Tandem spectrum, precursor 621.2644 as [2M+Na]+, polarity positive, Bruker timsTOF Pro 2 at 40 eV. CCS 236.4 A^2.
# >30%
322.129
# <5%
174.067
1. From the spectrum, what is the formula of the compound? C15H17N5O2
2. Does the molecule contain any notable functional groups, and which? amide; pyrazole
3. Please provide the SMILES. Cc1cc(CN(C)C(=O)c2cnn(C)c2-n2cccc2)no1
4. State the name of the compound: N,1-dimethyl-N-[(5-methyl-1,2-oxazol-3-yl)methyl]-5-(1H-pyrrol-1-yl)-1H-pyrazole-4-carboxamide
